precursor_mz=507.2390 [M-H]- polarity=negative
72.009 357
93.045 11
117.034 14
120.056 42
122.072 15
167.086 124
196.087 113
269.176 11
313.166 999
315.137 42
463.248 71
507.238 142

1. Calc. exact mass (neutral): 508.2474
2. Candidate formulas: C30H36O7 (+0.3 ppm), C18H43Cl2N6O4P (+0.5 ppm), C31H32N4O3 (-2.3 ppm); 130 CHNOPSFCl formulas within 5 ppm
3. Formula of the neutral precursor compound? C31H32N4O3
4. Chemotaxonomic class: Benzenoids > Benzene and substituted derivatives > Diphenylmethanes
5. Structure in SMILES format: Cc1cc(Cn2cnc3c2CC(C(=O)O)N(C(=O)C(c2ccccc2)c2ccccc2)C3)ccc1N(C)C
6. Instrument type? Orbitrap ID-X
7. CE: NCE 20/30/60 merged
